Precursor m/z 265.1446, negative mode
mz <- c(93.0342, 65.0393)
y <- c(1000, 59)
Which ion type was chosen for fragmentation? [M-H]-. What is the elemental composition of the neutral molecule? C15H22O4. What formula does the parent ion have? C15H21O4-. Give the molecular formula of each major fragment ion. 93.0342 C6H5O-, 65.0393 C5H5-. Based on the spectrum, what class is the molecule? Prenol lipids / Sesquiterpenoids. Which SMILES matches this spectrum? CC(C)CCCC(C)(O)c1ccc(C(=O)O)cc1O. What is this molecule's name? S-Sydonic acid. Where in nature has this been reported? Aspergillus sydowii, Penicillium expansum and 1 more. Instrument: Orbitrap ID-X. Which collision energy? 60% (normalized).
